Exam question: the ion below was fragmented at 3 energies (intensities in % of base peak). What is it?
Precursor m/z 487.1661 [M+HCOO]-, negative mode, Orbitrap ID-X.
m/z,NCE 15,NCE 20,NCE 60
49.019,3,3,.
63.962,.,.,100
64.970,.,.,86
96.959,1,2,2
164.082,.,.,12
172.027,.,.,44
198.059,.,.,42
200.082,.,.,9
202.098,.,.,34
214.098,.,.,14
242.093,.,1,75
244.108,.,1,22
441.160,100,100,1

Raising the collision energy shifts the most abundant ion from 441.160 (C22H25N4O4S-) to 63.962 (O2S-).
Fragments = 441.160 C22H25N4O4S-; 244.108 C13H14N3O2-; 242.093 C13H12N3O2-; 214.098 C12H12N3O-; 202.098 C11H12N3O-; 198.059 C9H12NO2S-; 164.082 C8H10N3O-; 64.970 HO2S-
Formula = C22H26N4O4S
Smiles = Cc1oc(-c2[nH]ncc2C(=O)N2CCCC2)cc1S(=O)(=O)NCCCc1ccccc1
Name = 2-METHYL-N-(3-PHENYLPROPYL)-5-[4-(PYRROLIDINE-1-CARBONYL)-1H-PYRAZOL-5-YL]FURAN-3-SULFONAMIDE
